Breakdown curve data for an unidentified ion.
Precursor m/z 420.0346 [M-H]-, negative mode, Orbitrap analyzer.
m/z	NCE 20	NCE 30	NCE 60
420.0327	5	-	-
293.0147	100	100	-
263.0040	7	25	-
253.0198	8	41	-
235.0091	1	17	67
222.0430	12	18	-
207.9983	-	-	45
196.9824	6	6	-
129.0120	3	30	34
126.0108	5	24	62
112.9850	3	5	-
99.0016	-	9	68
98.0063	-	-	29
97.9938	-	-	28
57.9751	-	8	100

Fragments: 99.0016 C3H3N2S-, 97.9938 C3H2N2S-, 57.9751 CNS-
Formula: C19H17Cl2N3O2S
Smiles: O=C(CSc1ncc(CO)n1Cc1ccc(Cl)cc1)Nc1cccc(Cl)c1
